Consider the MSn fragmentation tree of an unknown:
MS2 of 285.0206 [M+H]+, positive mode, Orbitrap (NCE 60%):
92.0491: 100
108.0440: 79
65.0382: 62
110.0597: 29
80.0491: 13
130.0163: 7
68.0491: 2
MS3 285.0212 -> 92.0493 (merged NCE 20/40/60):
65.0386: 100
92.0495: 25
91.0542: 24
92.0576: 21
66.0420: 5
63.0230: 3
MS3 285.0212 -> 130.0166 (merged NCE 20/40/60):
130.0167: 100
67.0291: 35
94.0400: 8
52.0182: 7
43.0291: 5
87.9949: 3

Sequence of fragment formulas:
C10H10ClN4O2S+ -(C4H4ClN3O2S)-> C6H6N+
C10H10ClN4O2S+ -(C6H5NO2S)-> C4H5ClN3+
formula	C10H9ClN4O2S
smiles	Nc1ccc(S(=O)(=O)Nc2ccc(Cl)nn2)cc1
name	Sulfachloropyridazine
